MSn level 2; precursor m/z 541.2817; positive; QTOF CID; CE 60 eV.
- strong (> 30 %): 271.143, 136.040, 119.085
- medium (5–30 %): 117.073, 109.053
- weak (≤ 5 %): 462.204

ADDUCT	[2M+H]+
FORMULA	C16H18N2O2
SMILES	Cc1ccccc1CCNC(=O)c1ccn(C)c(=O)c1
